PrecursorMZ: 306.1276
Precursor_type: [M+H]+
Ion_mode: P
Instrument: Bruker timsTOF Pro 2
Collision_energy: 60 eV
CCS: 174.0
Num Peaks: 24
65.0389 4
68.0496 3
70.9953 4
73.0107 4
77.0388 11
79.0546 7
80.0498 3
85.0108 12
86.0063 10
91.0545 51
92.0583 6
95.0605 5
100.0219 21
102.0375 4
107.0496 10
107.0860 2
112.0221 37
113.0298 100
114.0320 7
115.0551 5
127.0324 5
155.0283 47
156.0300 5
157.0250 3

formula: C15H19N3O2S
smiles: CCOc1ccccc1CNC(=O)NCc1scnc1C
name: 1-[(2-ethoxyphenyl)methyl]-3-[(4-methyl-1,3-thiazol-5-yl)methyl]urea
